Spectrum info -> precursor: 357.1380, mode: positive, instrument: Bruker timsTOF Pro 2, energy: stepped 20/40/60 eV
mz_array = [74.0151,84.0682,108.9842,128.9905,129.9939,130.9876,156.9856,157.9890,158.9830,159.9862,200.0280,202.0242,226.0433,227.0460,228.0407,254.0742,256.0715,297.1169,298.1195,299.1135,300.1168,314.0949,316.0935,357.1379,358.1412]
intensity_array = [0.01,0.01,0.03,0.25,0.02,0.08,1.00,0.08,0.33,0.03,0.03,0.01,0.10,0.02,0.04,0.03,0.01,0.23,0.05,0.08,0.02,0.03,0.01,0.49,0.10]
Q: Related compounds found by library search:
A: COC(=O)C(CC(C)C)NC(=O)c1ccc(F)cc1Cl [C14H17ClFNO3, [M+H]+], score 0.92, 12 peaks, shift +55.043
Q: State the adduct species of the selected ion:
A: [M+H]+
Q: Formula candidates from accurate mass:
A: C17H22ClFN2O3 (+1.2 ppm), C11H22F5N2O3P (+5.3 ppm), C25H21Cl (-6.9 ppm); 79 CHNOPSFCl formulas within 10 ppm
Q: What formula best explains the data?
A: C17H22ClFN2O3
Q: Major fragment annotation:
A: 297.1169 C15H19ClFN2O+; 254.0742 C13H14ClFNO+; 226.0433 C11H10ClFNO+; 156.9856 C7H3ClFO+; 128.9905 C6H3ClF+; 108.9842 C6H2Cl+
Q: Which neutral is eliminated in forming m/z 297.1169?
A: C2H4O2
Q: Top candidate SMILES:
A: COC(=O)C(C(C)C)N1CCN(C(=O)c2ccc(F)cc2Cl)CC1
